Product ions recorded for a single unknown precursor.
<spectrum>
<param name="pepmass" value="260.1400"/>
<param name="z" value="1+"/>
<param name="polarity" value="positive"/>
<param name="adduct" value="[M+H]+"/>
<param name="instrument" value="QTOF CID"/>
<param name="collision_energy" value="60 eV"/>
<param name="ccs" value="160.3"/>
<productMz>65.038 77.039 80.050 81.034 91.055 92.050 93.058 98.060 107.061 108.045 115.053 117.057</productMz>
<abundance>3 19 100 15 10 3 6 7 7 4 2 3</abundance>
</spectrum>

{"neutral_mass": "259.1321", "formula": "C14H17N3O2", "rdbe": "8", "smiles": "CCOc1cccc(Cn2cnc(CC)cc2=O)n1", "name": "3-[(6-ethoxypyridin-2-yl)methyl]-6-ethyl-3,4-dihydropyrimidin-4-one"}
